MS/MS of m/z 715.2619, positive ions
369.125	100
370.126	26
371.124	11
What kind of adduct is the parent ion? [2M+Na]+
Mass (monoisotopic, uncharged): 346.1351
What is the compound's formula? C18H22N2O3S
RDB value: 9
Which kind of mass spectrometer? Bruker timsTOF Pro 2
Energy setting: stepped 20/40/60 eV
Collision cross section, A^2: 251.3
